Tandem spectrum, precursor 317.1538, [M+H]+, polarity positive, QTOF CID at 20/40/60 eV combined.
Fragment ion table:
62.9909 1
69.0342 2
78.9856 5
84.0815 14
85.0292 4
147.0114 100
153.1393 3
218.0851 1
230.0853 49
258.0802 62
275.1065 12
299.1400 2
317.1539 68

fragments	275.1065 C11H19N2O4S+, 258.0802 C11H16NO4S+, 230.0853 C10H16NO3S+, 153.1393 C9H17N2+, 147.0114 C5H7O3S+, 84.0815 C5H10N+, 78.9856 CH3O2S+
formula	C14H24N2O4S
rdbe	4
groups	amide; lactam; piperazine
smiles	CC(C)N1C(=O)CN(C(=O)C2(S(C)(=O)=O)CC2)CC1(C)C
name	4-(1-methanesulfonylcyclopropanecarbonyl)-6,6-dimethyl-1-(propan-2-yl)piperazin-2-one
